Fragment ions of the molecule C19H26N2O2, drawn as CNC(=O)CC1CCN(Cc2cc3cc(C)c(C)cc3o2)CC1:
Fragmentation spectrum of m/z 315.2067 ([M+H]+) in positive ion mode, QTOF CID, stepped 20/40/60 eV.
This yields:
LARGE [30-100%]: [159.0808 [C11H11O+]]
MEDIUM [5-30%]: [91.0542 [C7H7+] / 116.0621 [C9H8+]]
SMALL [0-5%]: [115.0543 [C9H7+] / 144.0573 [C10H8O+] / 315.2073 [C19H27N2O2+]]
CCS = 181.5
